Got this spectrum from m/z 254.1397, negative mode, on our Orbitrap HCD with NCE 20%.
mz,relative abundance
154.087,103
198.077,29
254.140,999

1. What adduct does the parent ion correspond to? [M-H]-
2. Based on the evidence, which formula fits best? C13H21NO4
3. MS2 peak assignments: 154.087 C8H12NO2-
4. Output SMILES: CC(C)(C)OC(=O)N1CC2CCC(C1)C2C(=O)O
